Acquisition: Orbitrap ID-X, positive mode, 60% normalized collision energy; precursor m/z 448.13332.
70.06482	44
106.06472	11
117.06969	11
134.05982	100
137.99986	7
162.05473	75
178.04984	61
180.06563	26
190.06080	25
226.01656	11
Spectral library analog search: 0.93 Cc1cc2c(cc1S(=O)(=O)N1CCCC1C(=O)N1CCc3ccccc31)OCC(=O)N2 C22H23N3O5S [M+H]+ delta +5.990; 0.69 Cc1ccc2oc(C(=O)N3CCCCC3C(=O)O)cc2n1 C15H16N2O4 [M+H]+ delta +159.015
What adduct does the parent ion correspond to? [M+H]+
What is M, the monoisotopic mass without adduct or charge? 447.1264
Formulas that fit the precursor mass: C15H20F6N5O2P (+0.4 ppm), C21H22FN3O5S (-0.8 ppm), C25H17N7S (-1.3 ppm), C16H22F5N3O4S (+2.1 ppm), C13H22Cl2F3N9O (-3.6 ppm); 127 CHNOPSFCl formulas within 5 ppm
Write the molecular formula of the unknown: C21H22FN3O5S
Assign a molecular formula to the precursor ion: C21H23FN3O5S+
Which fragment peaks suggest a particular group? 70.06482 = pyrrolinium (proline/pyrrolidine immonium)
Give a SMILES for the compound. Cc1ccc(NC(=O)C2CCCN2S(=O)(=O)c2cc3c(cc2C)NC(=O)CO3)cc1F
